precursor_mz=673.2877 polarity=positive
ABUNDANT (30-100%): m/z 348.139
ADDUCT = [2M+Na]+
FORMULA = C17H21F2NO3
PRECURSOR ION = C34H42F4N2NaO6+
INSTRUMENT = Bruker timsTOF Pro 2
COLLISION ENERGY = 20 eV
CCS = 241.6
